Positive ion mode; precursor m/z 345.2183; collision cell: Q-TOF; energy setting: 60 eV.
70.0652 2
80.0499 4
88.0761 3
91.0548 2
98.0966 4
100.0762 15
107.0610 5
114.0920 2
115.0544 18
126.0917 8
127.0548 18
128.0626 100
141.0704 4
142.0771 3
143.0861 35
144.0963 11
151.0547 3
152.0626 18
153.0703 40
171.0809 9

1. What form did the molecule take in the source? [M+H]+
2. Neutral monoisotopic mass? 344.2100
3. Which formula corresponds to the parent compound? C20H28N2O3
4. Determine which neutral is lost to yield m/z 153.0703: C8H20N2O3
5. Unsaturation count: 8
6. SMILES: c1cccc2c1C1(CC2)CC1C(=O)N(C)CC(O)CN1CCOCC1
